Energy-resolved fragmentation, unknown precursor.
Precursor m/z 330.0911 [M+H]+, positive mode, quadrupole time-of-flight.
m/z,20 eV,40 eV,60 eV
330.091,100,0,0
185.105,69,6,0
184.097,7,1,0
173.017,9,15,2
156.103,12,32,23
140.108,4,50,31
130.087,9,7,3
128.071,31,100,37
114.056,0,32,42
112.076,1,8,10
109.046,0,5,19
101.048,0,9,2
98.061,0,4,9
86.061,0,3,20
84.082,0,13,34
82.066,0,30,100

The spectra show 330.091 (C15H18ClFNO4+) as the strongest signal at low energy, with 82.066 (C5H8N+) taking its place at high energy.
Question: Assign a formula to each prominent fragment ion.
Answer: 185.105 C9H15NO3+, 173.017 C8H7ClFO+, 156.103 C8H14NO2+, 140.108 C8H14NO+, 128.071 C6H10NO2+, 114.056 C5H8NO2+, 112.076 C6H10NO+, 109.046 C7H6F+
Question: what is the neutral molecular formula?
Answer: C15H17ClFNO4
Question: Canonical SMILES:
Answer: C1CC(C(=O)O)CCN1C(=O)C(C)Oc1ccc(F)cc1Cl
